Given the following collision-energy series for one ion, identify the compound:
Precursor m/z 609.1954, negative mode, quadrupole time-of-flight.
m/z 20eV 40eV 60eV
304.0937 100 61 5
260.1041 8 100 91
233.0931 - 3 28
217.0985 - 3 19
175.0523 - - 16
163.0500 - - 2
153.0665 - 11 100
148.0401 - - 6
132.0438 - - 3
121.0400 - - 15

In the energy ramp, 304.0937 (C14H14N3O5-) starts as the base peak and 153.0665 (C7H9N2O2-) ends as it.
Precursor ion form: [2M-H]-. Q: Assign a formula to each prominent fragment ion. 304.0937 C14H14N3O5-, 260.1041 C13H14N3O3-, 217.0985 C12H13N2O2-, 175.0523 C9H7N2O2-, 153.0665 C7H9N2O2-, 121.0400 C6H5N2O-. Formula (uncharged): C14H15N3O5. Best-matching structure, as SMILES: c1cc(C(=O)NC2CC(=O)N(C(C)C)C2=O)cnc1C(=O)O.
